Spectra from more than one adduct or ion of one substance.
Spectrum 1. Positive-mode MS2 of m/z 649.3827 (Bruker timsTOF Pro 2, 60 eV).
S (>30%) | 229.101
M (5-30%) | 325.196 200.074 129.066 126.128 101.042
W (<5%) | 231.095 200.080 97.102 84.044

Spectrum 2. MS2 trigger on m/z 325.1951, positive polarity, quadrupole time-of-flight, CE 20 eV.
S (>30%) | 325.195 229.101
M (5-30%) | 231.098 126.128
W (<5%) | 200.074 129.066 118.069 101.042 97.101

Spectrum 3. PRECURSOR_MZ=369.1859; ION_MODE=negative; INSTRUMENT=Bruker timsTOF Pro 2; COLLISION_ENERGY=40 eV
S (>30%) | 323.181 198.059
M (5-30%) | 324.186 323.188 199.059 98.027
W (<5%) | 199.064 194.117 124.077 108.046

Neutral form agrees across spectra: 324.1877 from 649.3827 as [2M+H]+; 324.1878 from 325.1951 as [M+H]+; 324.1877 from 369.1859 as [M+HCOO]-.
Formula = C17H28N2O2S
Fragments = from the [2M+H]+ precursor, 229.101 C10H17N2O2S+; 200.074 C9H14NO2S+; 129.066 C5H9N2O2+; 126.128 C8H16N+; 101.042 C5H9S+
Smiles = O=C(NC1CCSCC1)C1CC(=O)N(C2CCCCCC2)C1
